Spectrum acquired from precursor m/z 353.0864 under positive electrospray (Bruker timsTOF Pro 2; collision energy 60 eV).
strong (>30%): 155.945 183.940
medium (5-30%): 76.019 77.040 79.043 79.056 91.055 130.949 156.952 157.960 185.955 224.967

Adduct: [M+H]+
Formula: C16H21BrN2O2
Name: 5-bromo-N-({1-oxaspiro[4.5]decan-2-yl}methyl)pyridine-3-carboxamide
Smiles: O=C(NCC1CCC2(CCCCC2)O1)c1cncc(Br)c1
